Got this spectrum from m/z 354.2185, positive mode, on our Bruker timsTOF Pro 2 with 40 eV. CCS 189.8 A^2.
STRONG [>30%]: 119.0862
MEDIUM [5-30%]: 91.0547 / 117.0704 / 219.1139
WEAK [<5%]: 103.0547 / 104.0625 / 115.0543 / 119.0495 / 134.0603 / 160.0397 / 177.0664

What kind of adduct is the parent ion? [M+H]+
Elemental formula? C21H27N3O2
Which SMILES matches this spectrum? CCCNC(=O)c1cccc(CNC(=O)NCc2ccc(CC)cc2)c1
